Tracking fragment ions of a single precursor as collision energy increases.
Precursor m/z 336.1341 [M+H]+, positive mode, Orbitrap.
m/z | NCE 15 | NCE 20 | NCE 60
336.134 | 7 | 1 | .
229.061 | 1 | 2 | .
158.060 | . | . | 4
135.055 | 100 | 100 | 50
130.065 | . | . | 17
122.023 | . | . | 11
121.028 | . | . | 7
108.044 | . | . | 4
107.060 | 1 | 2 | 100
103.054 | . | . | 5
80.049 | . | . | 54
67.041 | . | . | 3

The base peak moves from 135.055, C7H7N2O+, at the lowest energy to 107.060, C6H7N2+, at the highest.
formula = C19H17N3O3
smiles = Cc1ccc(NC(=O)N2N=C(c3ccco3)CC2c2ccco2)cc1
name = 3,5-di(2-furyl)-N-(4-methylphenyl)-4,5-dihydro-1H-pyrazole-1-carboxamide
